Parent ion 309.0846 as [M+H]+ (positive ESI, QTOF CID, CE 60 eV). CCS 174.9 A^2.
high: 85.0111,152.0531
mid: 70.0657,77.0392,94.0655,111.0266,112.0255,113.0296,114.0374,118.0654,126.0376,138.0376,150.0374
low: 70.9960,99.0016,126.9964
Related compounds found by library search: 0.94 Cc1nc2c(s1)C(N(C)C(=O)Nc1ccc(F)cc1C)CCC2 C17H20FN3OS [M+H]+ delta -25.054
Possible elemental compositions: C11H17ClN2O6 (-0.6 ppm), C13H16N4OS2 (+2.5 ppm), C14H19Cl2FO2 (+8.8 ppm), C13H19ClFO3P (+9.4 ppm); 69 CHNOPSFCl formulas within 10 ppm
Formula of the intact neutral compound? C13H16N4OS2
Fragment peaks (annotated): 152.0531 C8H10NS+, 126.0376 C6H8NS+, 111.0266 C6H7S+
Q: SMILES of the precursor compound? Cc1nc2c(s1)C(N(C)C(=O)Nc1cnsc1)CCC2
